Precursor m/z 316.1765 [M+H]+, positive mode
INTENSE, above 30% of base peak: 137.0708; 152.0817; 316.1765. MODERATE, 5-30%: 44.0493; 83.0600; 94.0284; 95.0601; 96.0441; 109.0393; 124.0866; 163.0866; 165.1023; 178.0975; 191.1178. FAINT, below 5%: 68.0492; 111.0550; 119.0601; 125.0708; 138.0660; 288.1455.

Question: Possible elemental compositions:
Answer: C16H29NOS2 (+0.5 ppm), C16H21N5O2 (-1.0 ppm), C11H21F4N5O (+3.2 ppm), C13H27F2NO3S (+4.0 ppm), C10H27Cl2N7 (-4.0 ppm); 12 CHNOPSFCl formulas within 5 ppm
Question: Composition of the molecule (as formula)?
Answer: C16H21N5O2
Question: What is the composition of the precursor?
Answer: C16H22N5O2+
Question: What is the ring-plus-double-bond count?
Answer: 9
Question: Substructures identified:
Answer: methoxy, pyridine, piperazine, pyrimidine
Question: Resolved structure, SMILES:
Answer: N1(c2nccc(OC)n2)CCN(c2cccc(OCC)n2)CC1
Question: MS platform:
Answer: Orbitrap ID-X
Question: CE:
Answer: NCE 20/30/60 merged
